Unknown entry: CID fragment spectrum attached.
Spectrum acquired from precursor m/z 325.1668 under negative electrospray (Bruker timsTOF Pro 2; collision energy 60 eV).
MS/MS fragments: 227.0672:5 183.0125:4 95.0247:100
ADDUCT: [M-H]-
NEUTRAL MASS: 326.1743
FORMULA: C18H22N4O2
RDBE: 10
GROUPS: amide, tertiary amine, benzene ring, piperidine
SMILES: CC1CCCN(Cc2ccc(NC(=O)c3ccc(=O)[nH]n3)cc2)C1
NAME: N-{4-[(3-methylpiperidin-1-yl)methyl]phenyl}-6-oxo-1,6-dihydropyridazine-3-carboxamide
